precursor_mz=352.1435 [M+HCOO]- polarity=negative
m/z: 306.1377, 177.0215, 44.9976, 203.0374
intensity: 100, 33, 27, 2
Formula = C16H22ClN3O
Groups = alcohol, secondary amine, benzene ring, pyridine, aryl chloride
Smiles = CC(CCCNCCO)Nc1ccnc2cc(Cl)ccc12
Name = Cletoquine
Instrument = Orbitrap ID-X
Collision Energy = NCE 15/20/60 merged
